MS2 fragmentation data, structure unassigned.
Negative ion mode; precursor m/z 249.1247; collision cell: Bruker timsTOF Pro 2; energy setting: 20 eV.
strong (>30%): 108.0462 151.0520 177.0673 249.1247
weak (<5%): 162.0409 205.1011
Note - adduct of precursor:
[M-H]-
State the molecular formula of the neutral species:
C13H18N2O3
SMILES:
Cc1cc(O)nc(C(=O)NC2CC(O)C2(C)C)c1
